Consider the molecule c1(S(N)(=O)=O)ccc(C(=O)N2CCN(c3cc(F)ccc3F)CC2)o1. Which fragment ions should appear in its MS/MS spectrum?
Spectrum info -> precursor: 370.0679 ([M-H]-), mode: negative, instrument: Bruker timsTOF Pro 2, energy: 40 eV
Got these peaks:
(370.0682, 47);(291.0967, 23);(202.0308, 6);(197.0897, 22);(154.0476, 8);(136.0403, 23);(128.0312, 11);(77.9662, 100)
Ion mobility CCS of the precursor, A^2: 187.3
